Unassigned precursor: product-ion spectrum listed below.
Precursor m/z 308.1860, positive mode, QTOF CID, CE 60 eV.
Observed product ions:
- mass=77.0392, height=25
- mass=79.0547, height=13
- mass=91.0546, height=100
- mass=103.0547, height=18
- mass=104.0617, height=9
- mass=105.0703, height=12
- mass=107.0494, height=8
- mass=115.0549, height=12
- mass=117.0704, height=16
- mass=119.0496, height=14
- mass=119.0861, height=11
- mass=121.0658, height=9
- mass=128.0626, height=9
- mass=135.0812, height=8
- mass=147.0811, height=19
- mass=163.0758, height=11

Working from [M+H]+: M = 308.1860 - 1.0073 = 307.1787 Da.
Note: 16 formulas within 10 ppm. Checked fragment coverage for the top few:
C17H25NO4 +1.2 ppm, 97%
C15H22FN5O -6.9 ppm, 96%
C13H21N7O2 +9.9 ppm, 97%
Fragment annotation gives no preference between C17H25NO4 and C13H21N7O2; C17H25NO4 is the formula (+1.2 ppm, RDBE 6).
What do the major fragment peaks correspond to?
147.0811 C10H11O+, loss of C7H15NO3
119.0496 C8H7O+, loss of C9H19NO3
117.0704 C9H9+, loss of C8H17NO4
105.0703 C8H9+, loss of C9H17NO4
103.0547 C8H7+, loss of C9H19NO4
91.0546 C7H7+, loss of C10H19NO4; benzyl/tropylium
77.0392 C6H5+, loss of C11H21NO4; phenyl
Each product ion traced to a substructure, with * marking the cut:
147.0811 *Cc1cc2c(cc1*)CC(C)O2
Our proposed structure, CCCN(CC(=O)O)Cc1cc2c(cc1OCC)CC(C)O2, matches the formula C17H25NO4.
Heads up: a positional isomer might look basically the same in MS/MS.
